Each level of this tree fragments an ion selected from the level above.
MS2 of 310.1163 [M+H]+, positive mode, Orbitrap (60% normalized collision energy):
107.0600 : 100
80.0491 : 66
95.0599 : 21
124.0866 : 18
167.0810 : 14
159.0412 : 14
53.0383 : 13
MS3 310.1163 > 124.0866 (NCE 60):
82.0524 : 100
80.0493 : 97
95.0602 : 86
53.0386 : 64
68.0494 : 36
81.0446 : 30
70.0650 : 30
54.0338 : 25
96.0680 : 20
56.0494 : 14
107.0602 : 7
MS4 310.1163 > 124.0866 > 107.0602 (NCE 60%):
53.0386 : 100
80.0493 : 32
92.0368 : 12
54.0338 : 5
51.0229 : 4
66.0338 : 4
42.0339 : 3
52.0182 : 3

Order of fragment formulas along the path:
C15H15F3N3O+ -(C9H5F3O)-> C6H10N3+ -(H3N)-> C6H7N2+
- From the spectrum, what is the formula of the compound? C15H14F3N3O
- Which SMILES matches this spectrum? O=C(Cc1cccc(C(F)(F)F)c1)N1CCc2nc[nH]c2C1
- So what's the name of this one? 1-{1H,4H,5H,6H,7H-IMIDAZO[4,5-C]PYRIDIN-5-YL}-2-[3-(TRIFLUOROMETHYL)PHENYL]ETHAN-1-ONE
